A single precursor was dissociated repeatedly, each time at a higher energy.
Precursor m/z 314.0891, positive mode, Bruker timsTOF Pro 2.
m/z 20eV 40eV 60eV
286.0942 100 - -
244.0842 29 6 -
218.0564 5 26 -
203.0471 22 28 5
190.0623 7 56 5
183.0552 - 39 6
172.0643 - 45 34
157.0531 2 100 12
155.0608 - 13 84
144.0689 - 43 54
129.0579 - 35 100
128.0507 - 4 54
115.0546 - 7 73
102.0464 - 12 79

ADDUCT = [M+H]+
FRAGMENTS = 286.0942 C13H12N5O3+; 218.0564 C10H8N3O3+; 190.0623 C9H8N3O2+; 157.0531 C8H5N4+; 155.0608 C10H7N2+; 144.0689 C9H8N2+
FORMULA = C14H11N5O4
SMILES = Cc1nc(Cn2nc(-c3cccc([N+](=O)[O-])c3)ccc2=O)no1
